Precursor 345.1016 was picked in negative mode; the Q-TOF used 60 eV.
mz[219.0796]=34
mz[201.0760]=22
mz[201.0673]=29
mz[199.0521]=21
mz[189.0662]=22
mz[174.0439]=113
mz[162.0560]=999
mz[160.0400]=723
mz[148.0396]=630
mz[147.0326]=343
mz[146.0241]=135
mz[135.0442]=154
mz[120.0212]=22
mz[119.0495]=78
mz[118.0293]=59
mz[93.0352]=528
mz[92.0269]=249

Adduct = [M-H]-
Formula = C18H19ClN2O3
Fragments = 174.0439 C9H6N2O2-; 162.0560 C9H8NO2-; 160.0400 C9H6NO2-; 148.0396 C8H6NO2-; 146.0241 C8H4NO2-; 135.0442 C8H7O2-; 119.0495 C8H7O-; 93.0352 C6H5O-
Rdbe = 10
Smiles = O=C(NC1CNCC1O)c1cccc(OCc2cccc(Cl)c2)c1
